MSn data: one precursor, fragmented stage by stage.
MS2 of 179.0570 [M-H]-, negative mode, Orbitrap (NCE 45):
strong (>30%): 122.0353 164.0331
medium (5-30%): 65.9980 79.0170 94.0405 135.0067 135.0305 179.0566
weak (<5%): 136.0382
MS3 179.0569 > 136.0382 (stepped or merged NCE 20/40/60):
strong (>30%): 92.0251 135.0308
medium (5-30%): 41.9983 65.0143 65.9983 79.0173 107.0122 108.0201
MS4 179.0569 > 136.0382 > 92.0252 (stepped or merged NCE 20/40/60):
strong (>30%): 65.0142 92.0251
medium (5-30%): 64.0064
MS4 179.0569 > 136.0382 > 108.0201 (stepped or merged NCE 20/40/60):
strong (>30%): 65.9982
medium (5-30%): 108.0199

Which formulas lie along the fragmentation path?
C7H7N4O2- -(C2H3O)-> C5H4N4O- -(CH2NO)-> C4H2N3-
C7H7N4O2- -(C2H3O)-> C5H4N4O- -(CH2N)-> C4H2N3O-
formula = C7H8N4O2
smiles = Cn1c(=O)c2[nH]cnc2n(C)c1=O
name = theophylline
